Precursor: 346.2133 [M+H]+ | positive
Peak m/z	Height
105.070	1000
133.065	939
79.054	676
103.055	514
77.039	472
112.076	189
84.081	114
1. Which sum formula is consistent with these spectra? C19H27N3O3
2. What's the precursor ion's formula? C19H28N3O3+
3. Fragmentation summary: 133.065 C9H9O+; 105.070 C8H9+; 103.055 C8H7+; 79.054 C6H7+; 77.039 C6H5+
4. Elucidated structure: C1CCC(=O)N(C)C1C(=O)NCC(C)NC(=O)c1ccc(CC)cc1
5. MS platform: Bruker timsTOF Pro 2
6. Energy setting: 60 eV
7. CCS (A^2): 190.3
